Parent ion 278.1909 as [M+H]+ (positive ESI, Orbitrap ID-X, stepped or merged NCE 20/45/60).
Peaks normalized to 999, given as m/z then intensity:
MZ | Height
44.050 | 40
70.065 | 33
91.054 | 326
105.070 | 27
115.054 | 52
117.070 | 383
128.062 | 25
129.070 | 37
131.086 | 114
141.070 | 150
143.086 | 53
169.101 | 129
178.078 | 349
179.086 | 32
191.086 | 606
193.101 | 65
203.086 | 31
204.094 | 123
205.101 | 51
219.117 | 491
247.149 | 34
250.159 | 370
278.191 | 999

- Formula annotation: C20H23N
- Output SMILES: CNCCCC12CCC(c3ccccc31)c1ccccc12
- Name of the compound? maprotiline
